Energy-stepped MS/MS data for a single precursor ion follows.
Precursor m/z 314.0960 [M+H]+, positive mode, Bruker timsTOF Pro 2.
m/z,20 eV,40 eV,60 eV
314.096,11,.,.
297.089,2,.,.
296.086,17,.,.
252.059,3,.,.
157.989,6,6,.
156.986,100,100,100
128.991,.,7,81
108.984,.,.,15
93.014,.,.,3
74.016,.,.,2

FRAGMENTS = 296.086 C15H16ClFNO2+; 156.986 C7H3ClFO+; 128.991 C6H3ClF+; 108.984 C6H2Cl+
FORMULA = C15H17ClFNO3
SMILES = c1(F)cc(Cl)ccc1C(=O)N1CCCC(CCC(=O)O)C1
